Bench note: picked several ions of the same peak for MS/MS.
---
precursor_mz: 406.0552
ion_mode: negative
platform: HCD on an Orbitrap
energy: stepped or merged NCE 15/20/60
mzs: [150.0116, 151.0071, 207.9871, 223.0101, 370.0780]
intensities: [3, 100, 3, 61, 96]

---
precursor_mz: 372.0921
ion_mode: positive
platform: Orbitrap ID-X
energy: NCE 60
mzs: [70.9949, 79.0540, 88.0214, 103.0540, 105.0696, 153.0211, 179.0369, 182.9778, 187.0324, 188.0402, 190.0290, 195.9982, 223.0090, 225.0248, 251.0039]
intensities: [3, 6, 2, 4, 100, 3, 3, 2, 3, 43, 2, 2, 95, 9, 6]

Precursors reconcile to 371.0858 from 406.0552 as [M+Cl]-, 371.0848 from 372.0921 as [M+H]+.
Candidate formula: C19H18ClN3OS. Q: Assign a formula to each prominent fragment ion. from the [M+H]+ precursor, 225.0248 C10H10ClN2S+; 223.0090 C10H8ClN2S+; 188.0402 C10H8N2S+; 105.0696 C8H9+; 79.0540 C6H7+. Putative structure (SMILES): O=C(Cc1csc(Nc2cccc(Cl)c2)n1)NCCc1ccccc1.
